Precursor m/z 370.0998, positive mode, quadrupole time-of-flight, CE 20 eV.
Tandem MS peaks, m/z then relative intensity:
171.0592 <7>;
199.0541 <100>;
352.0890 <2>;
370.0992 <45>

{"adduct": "[M+H]+", "neutral_mass": "369.0914", "formula": "C16H20ClN3O3S", "rdbe": "8", "groups": "amide; alcohol; methoxy; thioether; benzene ring; imidazole; aryl chloride", "smiles": "CC(Sc1ncc(CO)n1C)C(=O)Nc1cc(C)c(Cl)cc1OC"}
